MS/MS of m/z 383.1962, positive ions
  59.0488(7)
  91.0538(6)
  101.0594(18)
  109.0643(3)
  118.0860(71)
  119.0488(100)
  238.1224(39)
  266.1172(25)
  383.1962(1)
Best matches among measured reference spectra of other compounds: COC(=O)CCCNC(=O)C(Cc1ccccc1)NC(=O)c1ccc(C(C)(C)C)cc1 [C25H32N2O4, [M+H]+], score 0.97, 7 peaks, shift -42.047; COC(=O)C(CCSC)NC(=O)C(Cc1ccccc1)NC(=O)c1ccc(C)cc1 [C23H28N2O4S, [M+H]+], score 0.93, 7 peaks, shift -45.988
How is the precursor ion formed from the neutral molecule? [M+H]+
Monoisotopic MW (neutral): 382.1893
Determine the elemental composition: C22H26N2O4
Exercise: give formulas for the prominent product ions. 266.1172 C17H16NO2+, 238.1224 C16H16NO+, 119.0488 C8H7O+, 118.0860 C5H12NO2+, 101.0594 C5H9O2+, 91.0538 C7H7+, 59.0488 C3H7O+
Identify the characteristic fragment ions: 91.0538 = benzyl/tropylium
SMILES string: COC(=O)CCCNC(=O)C(Cc1ccccc1)NC(=O)c1ccc(C)cc1
Instrument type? Orbitrap ID-X
Which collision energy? NCE 15/20/60 merged
